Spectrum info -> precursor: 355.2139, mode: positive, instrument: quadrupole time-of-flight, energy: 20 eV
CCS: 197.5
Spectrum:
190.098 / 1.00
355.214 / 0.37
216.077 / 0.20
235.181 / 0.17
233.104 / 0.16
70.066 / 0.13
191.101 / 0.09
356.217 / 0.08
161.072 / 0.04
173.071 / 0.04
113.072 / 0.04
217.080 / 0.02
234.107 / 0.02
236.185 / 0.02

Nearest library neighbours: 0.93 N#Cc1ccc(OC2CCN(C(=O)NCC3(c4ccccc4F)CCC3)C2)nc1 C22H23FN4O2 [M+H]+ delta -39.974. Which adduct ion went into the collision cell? [M+H]+. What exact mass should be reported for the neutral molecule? 354.2056. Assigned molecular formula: C20H26N4O2. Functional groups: nitrile; urea; pyridine; pyrrolidine. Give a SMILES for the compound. N#Cc1ccc(OC2CCN(C(=O)NC3CCC4CCCC4C3)C2)nc1.
